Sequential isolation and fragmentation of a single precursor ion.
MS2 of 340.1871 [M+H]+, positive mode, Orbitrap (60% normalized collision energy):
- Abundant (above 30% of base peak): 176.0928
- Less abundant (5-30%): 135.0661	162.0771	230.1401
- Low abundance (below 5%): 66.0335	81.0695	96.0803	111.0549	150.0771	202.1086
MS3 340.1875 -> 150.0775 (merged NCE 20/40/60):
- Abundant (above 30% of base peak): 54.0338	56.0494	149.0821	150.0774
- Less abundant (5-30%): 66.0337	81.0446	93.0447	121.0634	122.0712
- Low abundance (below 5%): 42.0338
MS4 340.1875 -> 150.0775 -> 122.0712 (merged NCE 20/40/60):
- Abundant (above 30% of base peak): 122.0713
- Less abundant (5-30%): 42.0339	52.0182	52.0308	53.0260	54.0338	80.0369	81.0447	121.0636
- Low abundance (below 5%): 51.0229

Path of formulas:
C17H22N7O+ -(C11H14N2O)-> C6H8N5+ -(N2)-> C6H8N3+
Question: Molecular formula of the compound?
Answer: C17H21N7O
Question: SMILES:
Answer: Cc1cnc(OCC2CCCN(c3ccc4nnc(C)n4n3)C2)nc1
